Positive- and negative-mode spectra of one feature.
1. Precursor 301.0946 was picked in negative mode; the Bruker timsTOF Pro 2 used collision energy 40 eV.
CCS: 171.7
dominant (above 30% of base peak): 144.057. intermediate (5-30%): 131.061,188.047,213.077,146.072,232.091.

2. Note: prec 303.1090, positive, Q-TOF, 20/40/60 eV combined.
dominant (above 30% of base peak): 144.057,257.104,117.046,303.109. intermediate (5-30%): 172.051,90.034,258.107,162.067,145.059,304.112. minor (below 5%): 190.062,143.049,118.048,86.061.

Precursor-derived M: 302.1019 from 301.0946 as [M-H]-, 302.1017 from 303.1090 as [M+H]+.
FORMULA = C14H14N4O4
FRAGMENTS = from the [M-H]- precursor, 213.077 C11H9N4O-; 146.072 C8H8N3-; 144.057 C8H6N3-; 131.061 C8H7N2-
SMILES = O=C(O)C1CN(C(=O)c2cccc(-n3cccn3)n2)CCO1
NAME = 4-[6-(1H-pyrazol-1-yl)pyridine-2-carbonyl]morpholine-2-carboxylic acid
